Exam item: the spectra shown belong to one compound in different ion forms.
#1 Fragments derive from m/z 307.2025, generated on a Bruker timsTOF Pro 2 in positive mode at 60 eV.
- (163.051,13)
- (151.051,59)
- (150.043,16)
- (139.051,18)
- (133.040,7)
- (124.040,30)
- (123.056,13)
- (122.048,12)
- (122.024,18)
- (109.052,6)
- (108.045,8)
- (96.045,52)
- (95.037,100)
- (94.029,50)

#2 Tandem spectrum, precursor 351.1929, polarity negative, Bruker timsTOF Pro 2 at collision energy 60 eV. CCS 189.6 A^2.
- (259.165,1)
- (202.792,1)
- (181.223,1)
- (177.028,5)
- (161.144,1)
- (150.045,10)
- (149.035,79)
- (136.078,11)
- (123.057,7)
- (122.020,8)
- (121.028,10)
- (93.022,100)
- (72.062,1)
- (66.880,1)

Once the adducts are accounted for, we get 306.1952 from 307.2025 as [M+H]+; 306.1947 from 351.1929 as [M+HCOO]-.
Question: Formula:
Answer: C17H26N2O3
Question: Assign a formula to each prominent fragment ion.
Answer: from the [M+HCOO]- precursor, 177.028 C8H5N2O3-, 149.035 C7H5N2O2-, 123.057 C6H7N2O-, 93.022 C5H3NO-
Question: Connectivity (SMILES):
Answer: CC(C)Oc1cncc(C(=O)NCC(O)C2CCCCC2)c1
Question: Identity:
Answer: N-(2-cyclohexyl-2-hydroxyethyl)-5-(propan-2-yloxy)pyridine-3-carboxamide
